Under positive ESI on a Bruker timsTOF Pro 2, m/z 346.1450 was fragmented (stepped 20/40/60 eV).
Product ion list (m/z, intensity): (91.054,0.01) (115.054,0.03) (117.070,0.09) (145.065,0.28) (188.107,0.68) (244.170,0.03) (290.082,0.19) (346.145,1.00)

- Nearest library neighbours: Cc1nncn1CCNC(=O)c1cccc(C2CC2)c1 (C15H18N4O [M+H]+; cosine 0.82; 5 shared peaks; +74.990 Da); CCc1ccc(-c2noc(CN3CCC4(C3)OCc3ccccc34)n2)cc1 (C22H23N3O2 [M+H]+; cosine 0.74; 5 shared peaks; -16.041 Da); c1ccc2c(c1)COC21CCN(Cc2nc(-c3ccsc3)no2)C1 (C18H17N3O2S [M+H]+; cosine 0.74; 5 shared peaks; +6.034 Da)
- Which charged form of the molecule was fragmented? [M+Na]+
- what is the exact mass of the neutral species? 323.1555
- Formula: C17H25NO3S
- Note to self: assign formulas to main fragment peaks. 290.082 C13H17NNaO3S+; 244.170 C16H22NO+; 188.107 C12H14NO+; 145.065 C10H9O+; 117.070 C9H9+; 115.054 C9H7+
- Elucidated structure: CC(C)(C)N(CCS(C)(=O)=O)C(=O)c1ccc2c(c1)CCC2
